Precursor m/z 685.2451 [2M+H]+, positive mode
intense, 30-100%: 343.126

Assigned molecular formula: C16H17F3N2O3. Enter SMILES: O=C(Nc1cccc(C(=O)N2CCC(O)(C(F)(F)F)C2)c1)C1CC1. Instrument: Bruker timsTOF Pro 2. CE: 20 eV. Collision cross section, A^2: 242.8.
